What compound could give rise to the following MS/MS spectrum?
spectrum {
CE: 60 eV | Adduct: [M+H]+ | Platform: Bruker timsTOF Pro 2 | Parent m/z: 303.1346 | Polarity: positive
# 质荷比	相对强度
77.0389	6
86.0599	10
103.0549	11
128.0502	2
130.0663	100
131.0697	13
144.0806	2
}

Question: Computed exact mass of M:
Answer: 302.1267
Question: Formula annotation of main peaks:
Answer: 130.0663 C9H8N+, 86.0599 C4H8NO+, 77.0389 C6H5+
Question: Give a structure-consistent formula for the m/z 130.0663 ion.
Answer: C9H8N+
Question: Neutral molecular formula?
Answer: C16H18N2O4
Question: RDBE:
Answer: 9
Question: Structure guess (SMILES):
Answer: O=C(O)C1COCCN1C(=O)CCc1ccc2[nH]ccc2c1
Question: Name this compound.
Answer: 4-[3-(1H-indol-5-yl)propanoyl]morpholine-3-carboxylic acid
